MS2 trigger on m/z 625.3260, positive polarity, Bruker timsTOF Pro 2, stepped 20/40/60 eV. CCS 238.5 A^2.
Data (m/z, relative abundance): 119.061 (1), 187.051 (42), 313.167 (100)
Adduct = [2M+H]+
Formula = C17H20N4O2
Fragments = 313.167 C17H21N4O2+; 187.051 C10H7N2O2+
Smiles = c12ccc(C)cn1c(=O)c(C(=O)N1CCC3CCC(C1)N3)cn2
